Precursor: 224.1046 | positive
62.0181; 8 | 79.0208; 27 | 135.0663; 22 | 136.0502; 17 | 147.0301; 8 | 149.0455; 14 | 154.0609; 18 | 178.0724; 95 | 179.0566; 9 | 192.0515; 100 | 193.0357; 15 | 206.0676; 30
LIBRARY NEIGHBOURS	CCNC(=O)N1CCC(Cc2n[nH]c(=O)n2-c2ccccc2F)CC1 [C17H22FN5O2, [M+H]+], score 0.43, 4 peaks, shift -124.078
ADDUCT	[M+Na]+
NEUTRAL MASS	201.1154
FORMULA	C13H15NO
RDBE	7
INSTRUMENT	Orbitrap ID-X
COLLISION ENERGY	30% (normalized)
